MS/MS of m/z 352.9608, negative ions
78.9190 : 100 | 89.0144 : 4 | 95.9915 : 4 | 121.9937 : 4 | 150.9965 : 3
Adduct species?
[M-H]-
What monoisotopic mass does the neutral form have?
353.9674
What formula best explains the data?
C13H11BrN2O3S
Which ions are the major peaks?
150.9965 C6H3N2OS-; 95.9915 C4H2NS-; 78.9190 Br-
Substructure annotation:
amide; furan; thiophene; aryl bromide
Write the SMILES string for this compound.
O=C(Nc1sccc1C(=O)NC1CC1)c1ccc(Br)o1
Library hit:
5-bromo-N-[3-(cyclopropylcarbamoyl)thiophen-2-yl]furan-2-carboxamide
MS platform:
Bruker timsTOF Pro 2
Collision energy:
60 eV
CCS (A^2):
168.4
